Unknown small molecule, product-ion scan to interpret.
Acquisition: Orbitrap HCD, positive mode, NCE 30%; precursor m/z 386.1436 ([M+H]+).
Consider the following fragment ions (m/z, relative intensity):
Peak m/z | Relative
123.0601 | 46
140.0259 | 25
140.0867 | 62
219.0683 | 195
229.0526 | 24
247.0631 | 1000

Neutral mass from [M+H]+: 386.1436 - 1.0073 = 385.1363 Da.
Taking C21H21ClFN3O from the 53 candidates at 5 ppm (+1.6 ppm error, RDBE 12).
Working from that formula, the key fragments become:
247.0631 C13H12ClN2O+, loss of C8H10FN
219.0683 C12H12ClN2+, loss of C9H10FNO
140.0867 C8H11FN+, loss of C13H11ClN2O
123.0601 C8H8F+, loss of C13H14ClN3O
These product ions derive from N#Cc1cc(Cl)ccc1N1CCC(C(=O)NCCc2ccccc2F)CC1, molecular formula C21H21ClFN3O.
